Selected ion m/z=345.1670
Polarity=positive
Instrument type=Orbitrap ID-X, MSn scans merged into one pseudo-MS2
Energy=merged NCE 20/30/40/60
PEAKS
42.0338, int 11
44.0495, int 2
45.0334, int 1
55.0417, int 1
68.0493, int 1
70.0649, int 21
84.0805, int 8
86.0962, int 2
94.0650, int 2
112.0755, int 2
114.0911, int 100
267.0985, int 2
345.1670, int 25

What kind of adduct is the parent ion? [M+H]+
Monoisotopic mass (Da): 344.1597
Suggest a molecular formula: C16H20N6O3
Functional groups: amide; tertiary amine; pyridine; morpholine; pyrazole
Structure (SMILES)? NC(=O)c1ccc(C(=O)Nc2cnn(CCN3CCOCC3)c2)nc1
